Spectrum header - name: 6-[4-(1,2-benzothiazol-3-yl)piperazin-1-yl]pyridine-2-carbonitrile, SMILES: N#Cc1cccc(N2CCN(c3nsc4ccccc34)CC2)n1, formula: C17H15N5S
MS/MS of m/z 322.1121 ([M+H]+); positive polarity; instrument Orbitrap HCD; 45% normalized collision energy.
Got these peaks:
84.0804 4
119.0600 3
136.0214 8
146.0710 100
150.0371 4
172.0869 10
177.0481 79
322.1130 3
